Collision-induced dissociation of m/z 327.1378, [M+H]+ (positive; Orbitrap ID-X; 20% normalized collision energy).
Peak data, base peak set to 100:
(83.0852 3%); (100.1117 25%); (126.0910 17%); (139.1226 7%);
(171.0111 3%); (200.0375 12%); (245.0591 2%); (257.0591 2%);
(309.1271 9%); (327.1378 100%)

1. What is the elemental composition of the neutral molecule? C15H22N2O4S
2. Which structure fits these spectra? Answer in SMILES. COc1cccc(S(=O)(=O)NCC(=O)N2CCCCC2C)c1
